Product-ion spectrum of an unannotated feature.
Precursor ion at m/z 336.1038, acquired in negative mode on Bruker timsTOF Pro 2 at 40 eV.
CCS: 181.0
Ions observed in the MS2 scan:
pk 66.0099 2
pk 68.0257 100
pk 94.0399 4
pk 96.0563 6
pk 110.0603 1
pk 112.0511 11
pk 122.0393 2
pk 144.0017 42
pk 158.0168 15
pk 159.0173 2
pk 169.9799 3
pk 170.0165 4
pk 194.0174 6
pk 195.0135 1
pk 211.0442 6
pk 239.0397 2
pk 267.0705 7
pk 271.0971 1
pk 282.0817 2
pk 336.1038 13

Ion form [M-H]-; neutral M computed as 336.1038 + 1.0073 = 337.1111.
Formula: C15H17ClFN5O, +1.5 ppm, RDBE 9 (one of 66 candidates at 10 ppm).
Given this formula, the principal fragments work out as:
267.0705 C13H13ClFN2O-, loss of C2H3N3
211.0442 C10H9ClFN2-, loss of C5H7N3O
144.0017 C6H4ClFN-, loss of C9H12N4O
112.0511 C4H6N3O-, loss of C11H10ClFN2
68.0257 C2H2N3-, loss of C13H14ClFN2O
Fragment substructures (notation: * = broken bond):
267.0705 *C(C)C(=O)NC1CCN(c2ccc(F)c(Cl)c2)C1
211.0442 *NC1CCN(c2ccc(F)c(Cl)c2)C1
144.0017 *N(*)c1ccc(F)c(Cl)c1
112.0511 *C(=O)C(*)n1cncn1
The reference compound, CC(C(=O)NC1CCN(c2ccc(F)c(Cl)c2)C1)n1cncn1, has the formula C15H17ClFN5O.
